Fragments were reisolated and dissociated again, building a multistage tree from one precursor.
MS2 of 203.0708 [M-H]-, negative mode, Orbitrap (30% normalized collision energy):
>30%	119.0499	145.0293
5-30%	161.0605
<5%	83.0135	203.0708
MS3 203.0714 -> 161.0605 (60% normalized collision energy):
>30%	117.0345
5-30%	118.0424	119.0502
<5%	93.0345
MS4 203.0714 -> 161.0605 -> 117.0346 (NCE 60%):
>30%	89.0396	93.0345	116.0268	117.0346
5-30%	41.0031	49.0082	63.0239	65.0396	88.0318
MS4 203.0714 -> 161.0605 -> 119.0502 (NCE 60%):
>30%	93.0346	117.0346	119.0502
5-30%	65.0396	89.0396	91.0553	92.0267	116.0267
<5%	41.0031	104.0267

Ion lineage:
C12H11O3- -(C2H2O)-> C10H9O2- -(C2H4O)-> C8H5O-
C12H11O3- -(C2H2O)-> C10H9O2- -(C2H2O)-> C8H7O-
Question: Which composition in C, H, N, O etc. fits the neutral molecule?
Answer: C12H12O3
Question: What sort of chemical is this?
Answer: Styrenes
Question: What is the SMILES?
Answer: OC(C=Cc1ccc(O)cc1)=CC(C)=O
